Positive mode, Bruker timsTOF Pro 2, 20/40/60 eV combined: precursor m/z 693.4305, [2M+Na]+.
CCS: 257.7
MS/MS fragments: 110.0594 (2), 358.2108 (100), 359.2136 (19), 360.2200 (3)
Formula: C18H29N3O3
Fragments: 358.2108 C18H29N3NaO3+
Groups: urea
Smiles: CCOC1CC(NC(=O)N(C)Cc2c(C)noc2C)C12CCCC2
